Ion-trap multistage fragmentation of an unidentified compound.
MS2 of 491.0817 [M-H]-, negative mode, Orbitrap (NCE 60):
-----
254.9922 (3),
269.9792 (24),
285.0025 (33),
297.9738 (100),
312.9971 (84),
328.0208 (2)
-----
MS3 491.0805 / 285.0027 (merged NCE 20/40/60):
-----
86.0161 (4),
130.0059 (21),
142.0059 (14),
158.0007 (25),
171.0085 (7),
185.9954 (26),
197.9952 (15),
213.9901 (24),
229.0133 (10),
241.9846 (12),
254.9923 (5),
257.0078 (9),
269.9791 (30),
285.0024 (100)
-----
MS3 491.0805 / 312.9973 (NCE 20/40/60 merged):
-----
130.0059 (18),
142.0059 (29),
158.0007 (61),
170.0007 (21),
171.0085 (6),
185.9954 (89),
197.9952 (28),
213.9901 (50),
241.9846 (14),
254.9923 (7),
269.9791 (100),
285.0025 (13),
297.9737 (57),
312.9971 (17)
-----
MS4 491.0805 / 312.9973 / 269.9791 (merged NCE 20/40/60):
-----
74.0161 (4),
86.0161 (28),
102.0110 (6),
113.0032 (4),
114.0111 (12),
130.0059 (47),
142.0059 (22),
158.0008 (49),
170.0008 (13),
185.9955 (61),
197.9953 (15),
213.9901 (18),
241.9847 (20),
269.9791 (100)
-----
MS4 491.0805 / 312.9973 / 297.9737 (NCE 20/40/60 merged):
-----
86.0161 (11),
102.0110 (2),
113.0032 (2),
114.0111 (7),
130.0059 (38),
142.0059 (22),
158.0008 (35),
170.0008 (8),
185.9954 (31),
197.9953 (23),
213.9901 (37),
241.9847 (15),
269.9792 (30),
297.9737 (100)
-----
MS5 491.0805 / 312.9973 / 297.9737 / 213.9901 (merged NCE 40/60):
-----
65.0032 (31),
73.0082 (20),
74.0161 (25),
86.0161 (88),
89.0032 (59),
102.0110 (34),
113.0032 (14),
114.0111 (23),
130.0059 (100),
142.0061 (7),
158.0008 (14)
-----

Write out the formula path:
C22H19O13-, minus C8H14O6 gives C14H5O7-
C22H19O13-, minus C7H14O5 gives C15H5O8-, minus C2H3O gives C13H2O7-
C22H19O13-, minus C7H14O5 gives C15H5O8-, minus CH3 gives C14H2O8-
Candidate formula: C22H20O13
Assigned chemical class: Hydrolyzable tannins
Which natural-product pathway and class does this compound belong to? Shikimates and Phenylpropanoids > Coumarins > Simple coumarins
Elucidated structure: COc1c(O)cc2c(=O)oc3c(OC)c(OC4OC(CO)C(O)C(O)C4O)cc4c(=O)oc1c2c34
Compound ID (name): 3,3'-Di-O-Methylellagic Acid 4'-Glucoside
Where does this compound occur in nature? Tamarix senegalensis, Tamarix nilotica, among others
